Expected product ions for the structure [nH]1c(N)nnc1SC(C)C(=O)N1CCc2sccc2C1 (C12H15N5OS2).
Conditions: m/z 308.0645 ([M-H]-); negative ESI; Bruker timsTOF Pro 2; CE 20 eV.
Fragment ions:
308.0654	75
224.0217	3
169.0190	100
141.0235	8
126.9966	3
123.0302	2
115.0076	29
114.0001	77
109.0527	2
Ion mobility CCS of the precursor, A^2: 171.5
